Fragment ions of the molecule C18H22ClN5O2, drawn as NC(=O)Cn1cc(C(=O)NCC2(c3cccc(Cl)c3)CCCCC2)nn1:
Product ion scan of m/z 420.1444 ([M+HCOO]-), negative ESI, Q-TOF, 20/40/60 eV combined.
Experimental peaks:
- 97.040:6
- 123.020:100 (C5H3N2O2-)
- 346.133:79
- 374.138:48 (C18H21ClN5O2-)
